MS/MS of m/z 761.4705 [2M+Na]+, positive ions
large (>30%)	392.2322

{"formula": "C22H31N3O2", "rdbe": "9", "instrument": "Bruker timsTOF Pro 2", "collision_energy": "60 eV", "ccs": "271.7"}
